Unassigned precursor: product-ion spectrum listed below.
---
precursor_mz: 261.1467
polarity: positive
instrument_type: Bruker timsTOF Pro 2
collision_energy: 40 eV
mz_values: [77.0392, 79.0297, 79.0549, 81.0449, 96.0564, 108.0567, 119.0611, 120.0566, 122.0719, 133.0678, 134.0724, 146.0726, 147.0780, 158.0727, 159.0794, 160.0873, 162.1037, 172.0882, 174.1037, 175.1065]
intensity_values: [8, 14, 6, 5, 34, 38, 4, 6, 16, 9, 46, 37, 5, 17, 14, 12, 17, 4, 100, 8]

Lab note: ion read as [M+H]+, so M = 261.1467 - 1.0073 = 260.1394 Da.
14 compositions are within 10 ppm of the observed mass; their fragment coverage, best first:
C12H16N6O +3.3 ppm, 94%
C16H20O3 -7.0 ppm, 82%
C9H17FN6O2 -1.1 ppm, 65%
C14H19F3O +2.4 ppm, 43%
C10H21N4O2P -3.0 ppm, 36%
Annotation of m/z 79.0297 as C4H3N2+ requires C12H16N6O; C16H20O3 cannot supply it.
With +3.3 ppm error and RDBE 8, C12H16N6O fits the fragments better than the alternatives.
Identify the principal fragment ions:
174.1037 C10H12N3+, loss of C2H5N3O
162.1037 C9H12N3+, loss of C3H5N3O
158.0727 C9H8N3+, loss of C3H9N3O
146.0726 C8H8N3+, loss of C4H9N3O
134.0724 C7H8N3+, loss of C5H9N3O
122.0719 C6H8N3+, loss of C6H9N3O
108.0567 C5H6N3+, loss of C7H11N3O
96.0564 C4H6N3+, loss of C8H11N3O
79.0297 C4H3N2+, loss of C8H14N4O
Substructure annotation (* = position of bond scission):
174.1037 *CC1(*)CCCN(c2ncccn2)C1
162.1037 *C1(*)CCCN(c2ncccn2)C1
158.0727 *C1(*)CCCN(c2ncccn2)C1
146.0726 *CCCN(C*)c1ncccn1
This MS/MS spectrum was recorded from C1(O)(Cn2ccnn2)CCCN(c2ncccn2)C1, which has the formula C12H16N6O.
